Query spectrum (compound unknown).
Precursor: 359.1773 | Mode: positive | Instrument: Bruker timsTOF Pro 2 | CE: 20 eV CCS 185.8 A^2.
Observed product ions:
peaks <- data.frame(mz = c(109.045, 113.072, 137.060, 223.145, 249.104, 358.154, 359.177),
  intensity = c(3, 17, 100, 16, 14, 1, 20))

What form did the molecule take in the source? [M+H]+. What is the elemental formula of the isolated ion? C20H24FN2O3+. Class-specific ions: 109.045 = fluorobenzyl. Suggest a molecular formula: C20H23FN2O3. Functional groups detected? amide; benzene ring; piperazine; furan; aryl fluoride. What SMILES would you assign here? CCc1cc(C)c(C(=O)N2CCN(C(=O)Cc3ccccc3F)CC2)o1.
